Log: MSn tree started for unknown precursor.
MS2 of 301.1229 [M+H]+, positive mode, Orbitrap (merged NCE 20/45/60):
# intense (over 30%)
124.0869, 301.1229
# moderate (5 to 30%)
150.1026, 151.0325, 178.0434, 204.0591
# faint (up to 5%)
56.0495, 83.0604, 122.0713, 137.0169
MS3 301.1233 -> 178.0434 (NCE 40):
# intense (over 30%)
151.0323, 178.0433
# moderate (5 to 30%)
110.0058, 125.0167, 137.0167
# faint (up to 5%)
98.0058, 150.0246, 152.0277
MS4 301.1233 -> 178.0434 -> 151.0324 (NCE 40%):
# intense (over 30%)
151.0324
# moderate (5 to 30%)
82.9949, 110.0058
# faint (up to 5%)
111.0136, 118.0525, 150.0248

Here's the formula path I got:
C14H17N6S+ -(C6H9N3)-> C8H8N3S+ -(CHN)-> C7H7N2S+
formula: C14H16N6S
smiles: Cn1ccnc1N1CCN(c2nc3cnccc3s2)CC1
